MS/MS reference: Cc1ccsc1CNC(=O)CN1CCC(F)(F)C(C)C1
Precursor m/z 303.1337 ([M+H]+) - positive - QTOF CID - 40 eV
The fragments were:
77.038 (4), 111.027 (100), 113.022 (5), 128.087 (2), 148.094 (23)
Collision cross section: 172.5
